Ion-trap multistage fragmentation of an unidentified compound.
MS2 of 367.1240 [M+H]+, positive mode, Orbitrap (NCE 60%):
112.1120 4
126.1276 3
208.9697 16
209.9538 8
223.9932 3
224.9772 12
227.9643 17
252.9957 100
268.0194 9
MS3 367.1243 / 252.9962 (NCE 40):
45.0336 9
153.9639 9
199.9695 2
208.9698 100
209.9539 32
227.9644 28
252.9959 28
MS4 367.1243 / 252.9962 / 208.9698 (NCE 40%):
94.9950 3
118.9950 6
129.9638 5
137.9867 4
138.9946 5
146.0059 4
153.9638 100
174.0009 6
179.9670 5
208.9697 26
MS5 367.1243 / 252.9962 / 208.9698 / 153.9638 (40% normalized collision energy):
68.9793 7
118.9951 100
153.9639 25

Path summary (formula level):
C18H24ClN2O2S+, minus C7H16N gives C11H8ClNO2S+, minus C2H4O gives C9H4ClNOS+, minus C2HNO gives C7H3ClS+
Question: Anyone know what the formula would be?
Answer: C18H23ClN2O2S
Question: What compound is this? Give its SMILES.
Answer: COc1c(C(=O)NCCN2CCCCC2C)sc2cc(Cl)ccc12
